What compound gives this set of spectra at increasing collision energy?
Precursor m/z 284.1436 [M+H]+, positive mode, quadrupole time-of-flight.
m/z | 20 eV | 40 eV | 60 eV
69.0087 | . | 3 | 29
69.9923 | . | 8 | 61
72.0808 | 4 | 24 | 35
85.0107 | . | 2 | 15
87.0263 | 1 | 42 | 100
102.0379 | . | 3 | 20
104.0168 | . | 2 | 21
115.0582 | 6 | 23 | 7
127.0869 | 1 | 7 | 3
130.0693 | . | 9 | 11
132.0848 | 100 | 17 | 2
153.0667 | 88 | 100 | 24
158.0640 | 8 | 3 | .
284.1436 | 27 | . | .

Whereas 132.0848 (C6H14NS+) is the most intense fragment under gentle conditions, 87.0263 (C4H7S+) prevails under harsh ones.
- What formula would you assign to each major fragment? 153.0667 C7H9N2O2+, 132.0848 C6H14NS+, 130.0693 C6H12NS+, 115.0582 C6H11S+, 104.0168 C3H6NOS+, 102.0379 C4H8NS+, 87.0263 C4H7S+, 85.0107 C4H5S+
- Which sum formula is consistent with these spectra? C13H21N3O2S
- What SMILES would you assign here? CC(C)c1cc(NC(=O)N2CCSC(C)(C)C2)no1
